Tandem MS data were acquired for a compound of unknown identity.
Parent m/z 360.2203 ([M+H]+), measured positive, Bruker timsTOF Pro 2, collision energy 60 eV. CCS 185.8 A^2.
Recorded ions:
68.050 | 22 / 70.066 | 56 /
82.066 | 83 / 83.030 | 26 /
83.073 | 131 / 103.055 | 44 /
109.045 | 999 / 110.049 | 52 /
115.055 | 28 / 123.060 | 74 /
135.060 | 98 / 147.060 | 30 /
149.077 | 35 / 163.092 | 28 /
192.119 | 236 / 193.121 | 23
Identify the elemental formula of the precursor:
C19H27FN5O+
Fragment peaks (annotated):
192.119 C12H15FN+, 109.045 C7H6F+, 83.073 C5H9N+
Neutral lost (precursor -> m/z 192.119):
C7H12N4O
Diagnostic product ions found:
109.045 = fluorobenzyl, 70.066 = pyrrolinium (proline/pyrrolidine immonium)
Which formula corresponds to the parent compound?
C19H26FN5O
Enter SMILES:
Fc1cccc(CC2CCCN2Cc2nnnn2CC2CCOCC2)c1
